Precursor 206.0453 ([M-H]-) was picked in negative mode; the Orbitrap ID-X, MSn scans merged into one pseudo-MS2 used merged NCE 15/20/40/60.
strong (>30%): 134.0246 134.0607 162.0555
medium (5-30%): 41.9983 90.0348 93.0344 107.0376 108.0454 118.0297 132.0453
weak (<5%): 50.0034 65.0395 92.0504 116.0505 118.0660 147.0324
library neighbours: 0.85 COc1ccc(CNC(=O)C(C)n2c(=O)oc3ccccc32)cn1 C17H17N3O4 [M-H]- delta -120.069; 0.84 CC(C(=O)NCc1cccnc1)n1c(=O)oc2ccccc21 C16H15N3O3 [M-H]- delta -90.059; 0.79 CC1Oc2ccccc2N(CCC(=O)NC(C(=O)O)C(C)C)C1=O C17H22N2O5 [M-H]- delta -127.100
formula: C10H9NO4
rdbe: 7
groups: carboxylic acid; benzene ring
smiles: CC(C(=O)O)n1c(=O)oc2ccccc21
